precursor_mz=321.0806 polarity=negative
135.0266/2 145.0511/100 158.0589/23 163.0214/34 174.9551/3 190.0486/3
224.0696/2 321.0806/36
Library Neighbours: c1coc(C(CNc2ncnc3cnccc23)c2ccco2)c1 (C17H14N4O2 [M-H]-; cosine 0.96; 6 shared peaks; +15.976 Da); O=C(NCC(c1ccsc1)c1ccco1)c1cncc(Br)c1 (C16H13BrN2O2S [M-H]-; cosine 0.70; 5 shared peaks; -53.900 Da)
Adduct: [M-H]-
Candidate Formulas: C12H14F4N4S (+1.1 ppm), C13H19FO6S (-2.4 ppm), C17H14N4OS (-3.0 ppm), C17H20ClO2P (-3.3 ppm), C17H11FN4O2 (+4.0 ppm); 36 CHNOPSFCl formulas within 5 ppm
Formula: C17H14N4OS
Fragments: 163.0214 C9H7OS-; 158.0589 C8H6N4-; 145.0511 C7H5N4-
Groups: pyridine, furan, thiophene, pyrimidine
Smiles: c1coc(C(CNc2ncnc3ncccc23)c2ccsc2)c1
Instrument: Orbitrap ID-X
Collision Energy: NCE 20
